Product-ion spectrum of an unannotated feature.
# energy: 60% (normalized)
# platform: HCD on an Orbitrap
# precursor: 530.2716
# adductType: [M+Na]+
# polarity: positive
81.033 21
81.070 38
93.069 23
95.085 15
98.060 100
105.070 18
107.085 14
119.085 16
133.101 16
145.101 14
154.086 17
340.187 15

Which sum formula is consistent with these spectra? C27H41NO8
Write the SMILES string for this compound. CC(=O)OC(C)C=CC(=O)NC1CC(C)C(CC=C(C)C=CC2OC(C)(O)CC3(CO3)C2O)OC1C
Reported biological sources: Burkholderia thailandensis
